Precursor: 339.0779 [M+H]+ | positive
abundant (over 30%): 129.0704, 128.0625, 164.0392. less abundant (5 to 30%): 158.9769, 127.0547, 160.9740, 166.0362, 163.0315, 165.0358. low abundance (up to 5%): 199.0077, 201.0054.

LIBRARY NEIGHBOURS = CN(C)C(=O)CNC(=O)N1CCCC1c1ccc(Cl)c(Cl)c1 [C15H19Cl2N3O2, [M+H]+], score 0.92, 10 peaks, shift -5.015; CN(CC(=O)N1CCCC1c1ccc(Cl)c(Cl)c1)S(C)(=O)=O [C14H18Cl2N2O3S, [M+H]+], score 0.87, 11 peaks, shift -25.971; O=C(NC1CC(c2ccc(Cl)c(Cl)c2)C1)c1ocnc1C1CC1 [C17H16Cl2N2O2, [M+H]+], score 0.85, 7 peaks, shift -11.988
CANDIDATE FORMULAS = C15H16Cl2N4O (+1.5 ppm), C10H15FN4O6S (+2.9 ppm), C18H14N2O3S (-5.6 ppm), C13H14N4O5S (+6.3 ppm), C14H17ClF2O5 (-7.8 ppm); 110 CHNOPSFCl formulas within 10 ppm
FORMULA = C15H16Cl2N4O
RDBE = 9
SMILES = O=C(CCn1cncn1)N1CCCC1c1ccc(Cl)c(Cl)c1
INSTRUMENT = Bruker timsTOF Pro 2
COLLISION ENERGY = 60 eV
CCS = 167.6
